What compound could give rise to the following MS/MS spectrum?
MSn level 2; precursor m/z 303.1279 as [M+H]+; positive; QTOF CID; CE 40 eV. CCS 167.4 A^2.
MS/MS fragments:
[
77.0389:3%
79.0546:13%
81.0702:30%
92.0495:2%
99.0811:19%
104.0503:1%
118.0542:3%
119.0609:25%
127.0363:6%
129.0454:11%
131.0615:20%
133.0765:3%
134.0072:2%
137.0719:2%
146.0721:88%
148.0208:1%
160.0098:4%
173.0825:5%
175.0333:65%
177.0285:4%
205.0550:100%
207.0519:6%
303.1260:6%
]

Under [M+H]+, neutral M equals 303.1279 - 1.0073 = 302.1206 Da.
formula_candidates=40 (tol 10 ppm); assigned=C15H18N4OS; error=+1.6 ppm; rdbe=9
MS2 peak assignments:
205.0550 C9H9N4S+, loss of C6H10O
173.0825 C9H9N4+, loss of C6H10OS
99.0811 C6H11O+, loss of C9H8N4S
81.0702 C6H9+, loss of C9H10N4OS
79.0546 C6H7+, loss of C9H12N4OS
Cleavage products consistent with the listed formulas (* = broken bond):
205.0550 *Sc1nnc2n(C)c3ccccc3n12
173.0825 *c1nnc2n(C)c3ccccc3n12
99.0811 *CC1CCCCO1
Confirmed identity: 7-methyl-3-{[(oxan-2-yl)methyl]sulfanyl}-2,4,5,7-tetraazatricyclo[6.4.0.0,2,6]dodeca-1(12),3,5,8,10-pentaene, C15H18N4OS, Cn1c2ccccc2n2c(SCC3CCCCO3)nnc12
